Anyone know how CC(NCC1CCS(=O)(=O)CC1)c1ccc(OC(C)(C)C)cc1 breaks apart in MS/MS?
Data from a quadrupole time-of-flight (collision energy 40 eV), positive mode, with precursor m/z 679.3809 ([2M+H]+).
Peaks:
121.065:100[C8H9O+] 177.127:9[C12H17O+] 177.132:6 93.072:3 122.074:2[C8H10O+]
CCS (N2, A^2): 262.2
